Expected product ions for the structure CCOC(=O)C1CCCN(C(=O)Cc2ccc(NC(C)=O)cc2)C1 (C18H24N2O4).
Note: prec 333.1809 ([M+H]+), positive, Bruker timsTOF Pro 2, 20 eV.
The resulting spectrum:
<mass>84.0817 106.0658 112.0763 148.0763 158.1180 176.0712 259.1448 287.1397 291.1706 305.1514 333.1812</mass>
<rel_int>5 3 35 10 61 7 11 33 4 3 100</rel_int>
<label>"C5H10N+" "C7H8N+" "C6H10NO+" "C9H10NO+" "C8H16NO2+" "C10H10NO2+" "C15H19N2O2+" "C16H19N2O3+" "C16H23N2O3+" "C16H21N2O4+" "C18H25N2O4+"</label>
Ion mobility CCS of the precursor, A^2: 185.9
